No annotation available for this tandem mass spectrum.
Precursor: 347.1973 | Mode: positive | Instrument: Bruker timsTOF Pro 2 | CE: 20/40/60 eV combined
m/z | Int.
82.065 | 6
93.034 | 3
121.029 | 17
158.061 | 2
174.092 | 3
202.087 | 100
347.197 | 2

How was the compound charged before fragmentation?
[M+H]+
Deduce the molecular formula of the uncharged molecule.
C19H26N2O4
Molecular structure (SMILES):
C(C(C)C)C(NC(=O)c1ccc(N2CCCCC2=O)cc1)C(=O)OC
